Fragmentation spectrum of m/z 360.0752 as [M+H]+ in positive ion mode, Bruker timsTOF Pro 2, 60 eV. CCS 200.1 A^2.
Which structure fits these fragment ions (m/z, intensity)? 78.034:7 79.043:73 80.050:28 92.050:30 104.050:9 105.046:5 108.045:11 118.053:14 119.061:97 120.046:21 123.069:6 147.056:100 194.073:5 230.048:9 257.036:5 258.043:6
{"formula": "C17H14ClN3O4", "smiles": "COc1cc(OC)c(NC(=O)c2cc(-c3ccncc3)on2)cc1Cl"}
